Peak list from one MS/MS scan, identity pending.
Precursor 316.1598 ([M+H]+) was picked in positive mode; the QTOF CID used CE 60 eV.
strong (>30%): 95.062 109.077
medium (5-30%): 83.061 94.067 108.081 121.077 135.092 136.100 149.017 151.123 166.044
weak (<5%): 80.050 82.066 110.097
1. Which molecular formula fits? C16H21N5S
2. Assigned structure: C(C)(C)(C)C(Nc1ncnc2scc(C)c12)c1cnn(C)c1
